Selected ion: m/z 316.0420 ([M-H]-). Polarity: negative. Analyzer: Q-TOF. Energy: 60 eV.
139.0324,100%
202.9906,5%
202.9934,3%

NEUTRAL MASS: 317.0489
CANDIDATE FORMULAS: C13H16ClNO4S (+1.3 ppm), C17H10F3NS (+2.1 ppm), C11H15N3O4S2 (-3.5 ppm), C7H17ClN5O3PS (+4.6 ppm); 74 CHNOPSFCl formulas within 10 ppm
FORMULA: C13H16ClNO4S
PRECURSOR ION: C13H15ClNO4S-
FRAGMENTS: 202.9934 C8H8ClO2S-, 139.0324 C8H8Cl-
RDBE: 6
SMILES: Cc1cc(S(=O)(=O)N2CCCC2C(=O)O)c(C)cc1Cl
